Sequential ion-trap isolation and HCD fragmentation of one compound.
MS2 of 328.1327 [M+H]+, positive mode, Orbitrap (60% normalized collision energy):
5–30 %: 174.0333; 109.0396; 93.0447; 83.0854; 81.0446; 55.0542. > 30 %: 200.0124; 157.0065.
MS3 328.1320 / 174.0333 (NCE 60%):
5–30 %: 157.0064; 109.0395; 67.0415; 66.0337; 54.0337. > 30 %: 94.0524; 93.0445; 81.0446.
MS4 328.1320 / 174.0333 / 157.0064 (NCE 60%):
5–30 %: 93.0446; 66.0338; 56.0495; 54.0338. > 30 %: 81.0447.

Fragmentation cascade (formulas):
C14H22N3O4S+, minus C9H14O2 gives C5H8N3O2S+, minus H3N gives C5H5N2O2S+
Formula:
C14H21N3O4S
Proposed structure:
CCOC(=O)NS(=O)(=O)c1cnccc1NC1CCCCC1
